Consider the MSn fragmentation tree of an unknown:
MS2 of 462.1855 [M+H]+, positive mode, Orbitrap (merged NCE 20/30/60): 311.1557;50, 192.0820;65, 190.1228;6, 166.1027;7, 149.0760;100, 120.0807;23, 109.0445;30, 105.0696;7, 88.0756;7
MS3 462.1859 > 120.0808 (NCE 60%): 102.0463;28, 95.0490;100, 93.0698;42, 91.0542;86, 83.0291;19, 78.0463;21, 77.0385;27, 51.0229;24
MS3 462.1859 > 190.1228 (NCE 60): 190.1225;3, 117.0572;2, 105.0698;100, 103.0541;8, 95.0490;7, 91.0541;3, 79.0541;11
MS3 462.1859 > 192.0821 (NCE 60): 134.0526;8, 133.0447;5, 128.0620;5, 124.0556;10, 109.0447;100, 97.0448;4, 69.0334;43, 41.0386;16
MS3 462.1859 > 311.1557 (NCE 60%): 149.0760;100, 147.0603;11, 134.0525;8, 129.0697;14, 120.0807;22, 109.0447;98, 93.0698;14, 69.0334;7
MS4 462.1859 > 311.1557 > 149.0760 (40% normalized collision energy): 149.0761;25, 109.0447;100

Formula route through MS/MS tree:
C23H29FN3O4S+ -(C15H19FN2O4S)-> C8H10N+
C23H29FN3O4S+ -(C12H18N2O3S)-> C11H11FNO+
C23H29FN3O4S+ -(C4H9NO3S)-> C19H20FN2O+ -(C9H10N2O)-> C10H10F+
- Molecular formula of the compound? C23H28FN3O4S
- Propose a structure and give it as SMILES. O=C(NCc1ccccc1CS(=O)(=O)N1CCOCC1)N1CCCC1c1ccc(F)cc1
